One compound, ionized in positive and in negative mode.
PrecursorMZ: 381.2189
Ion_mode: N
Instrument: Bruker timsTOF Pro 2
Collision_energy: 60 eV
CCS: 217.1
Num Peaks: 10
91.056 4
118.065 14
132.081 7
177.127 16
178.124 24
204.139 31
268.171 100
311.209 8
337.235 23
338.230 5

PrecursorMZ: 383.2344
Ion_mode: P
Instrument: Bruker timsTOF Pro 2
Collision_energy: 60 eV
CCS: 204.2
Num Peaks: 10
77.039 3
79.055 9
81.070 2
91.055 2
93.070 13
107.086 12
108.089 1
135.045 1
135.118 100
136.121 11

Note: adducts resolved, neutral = 382.2262 from 381.2189 as [M-H]-; 382.2271 from 383.2344 as [M+H]+.
{"formula": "C23H30N2O3", "fragments": "from the [M+H]+ precursor, 135.118 C10H15+, 107.086 C8H11+, 93.070 C7H9+, 79.055 C6H7+, 77.039 C6H5+", "smiles": "O=C(O)c1ccc(CN2CCN(C(=O)C34CC5CC(CC(C5)C3)C4)CC2)cc1"}
